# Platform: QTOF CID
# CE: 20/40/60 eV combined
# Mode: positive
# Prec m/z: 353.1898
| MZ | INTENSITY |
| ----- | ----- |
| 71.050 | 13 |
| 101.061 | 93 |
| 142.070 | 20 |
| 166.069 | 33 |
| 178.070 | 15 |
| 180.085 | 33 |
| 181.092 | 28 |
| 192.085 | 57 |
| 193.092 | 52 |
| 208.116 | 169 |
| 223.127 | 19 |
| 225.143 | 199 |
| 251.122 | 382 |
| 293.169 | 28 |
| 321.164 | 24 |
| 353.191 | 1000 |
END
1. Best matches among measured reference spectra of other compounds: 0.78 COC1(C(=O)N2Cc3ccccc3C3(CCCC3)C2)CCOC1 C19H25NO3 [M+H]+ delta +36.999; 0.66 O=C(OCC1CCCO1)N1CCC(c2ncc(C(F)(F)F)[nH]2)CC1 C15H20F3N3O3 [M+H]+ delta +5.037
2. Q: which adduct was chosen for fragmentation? [M+H]+
3. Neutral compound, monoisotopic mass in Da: 352.1821
4. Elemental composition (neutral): C18H28N2O3S
5. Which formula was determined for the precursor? C18H29N2O3S+
6. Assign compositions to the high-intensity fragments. 251.122 C13H19N2OS+, 225.143 C12H21N2S+, 208.116 C12H18NS+, 192.085 C11H14NS+, 101.061 C5H9O2+
7. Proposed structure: COC1(C(=O)N2CCC(c3nc(C(C)(C)C)cs3)CC2)CCOC1
